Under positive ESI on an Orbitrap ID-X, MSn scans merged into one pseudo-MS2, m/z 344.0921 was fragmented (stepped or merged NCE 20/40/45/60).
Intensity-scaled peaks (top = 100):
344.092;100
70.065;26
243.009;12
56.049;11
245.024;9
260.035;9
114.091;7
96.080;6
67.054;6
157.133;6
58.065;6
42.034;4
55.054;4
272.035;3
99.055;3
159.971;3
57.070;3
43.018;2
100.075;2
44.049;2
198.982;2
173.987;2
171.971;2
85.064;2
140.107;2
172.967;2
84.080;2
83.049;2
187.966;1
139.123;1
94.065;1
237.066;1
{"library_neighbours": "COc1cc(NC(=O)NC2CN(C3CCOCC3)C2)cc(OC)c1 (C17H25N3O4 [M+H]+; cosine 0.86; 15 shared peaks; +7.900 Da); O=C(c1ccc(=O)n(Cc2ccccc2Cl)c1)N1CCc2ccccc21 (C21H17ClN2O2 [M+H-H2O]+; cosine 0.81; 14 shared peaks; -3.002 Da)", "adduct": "[M+H]+", "candidate_formulas": "C15H19Cl2N3O2 (-1.8 ppm), C10H16ClF2N5O4 (-3.1 ppm), C11H20ClFN3O4P (-4.6 ppm), C13H17F4NO3S (-5.0 ppm); 44 CHNOPSFCl formulas within 5 ppm", "formula": "C15H19Cl2N3O2", "smiles": "O=C(Nc1ccc(Cl)c(Cl)c1)NC1CN(C2CCOCC2)C1", "name": "1-(3,4-Dichlorophenyl)-3-[1-(oxan-4-yl)azetidin-3-yl]urea"}
